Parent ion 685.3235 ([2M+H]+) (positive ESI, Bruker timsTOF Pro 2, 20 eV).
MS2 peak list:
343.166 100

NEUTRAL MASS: 342.1580
FORMULA: C19H22N2O4
FRAGMENTS: 343.166 C19H23N2O4+
